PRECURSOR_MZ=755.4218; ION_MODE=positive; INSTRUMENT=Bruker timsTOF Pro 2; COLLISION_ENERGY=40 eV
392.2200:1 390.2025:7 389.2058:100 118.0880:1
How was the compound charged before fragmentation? [2M+Na]+. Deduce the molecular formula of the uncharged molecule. C20H26N6O. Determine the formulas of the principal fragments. 389.2058 C20H26N6NaO+.
